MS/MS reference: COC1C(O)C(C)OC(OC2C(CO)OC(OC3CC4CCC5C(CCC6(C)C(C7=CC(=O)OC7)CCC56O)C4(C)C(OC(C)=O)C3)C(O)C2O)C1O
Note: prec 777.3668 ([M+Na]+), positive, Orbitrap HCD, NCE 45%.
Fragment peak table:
```
361.1108(57) C13H22NaO10+
363.1281(80) C15H23O10+
717.3448(100) C36H54NaO13+
```
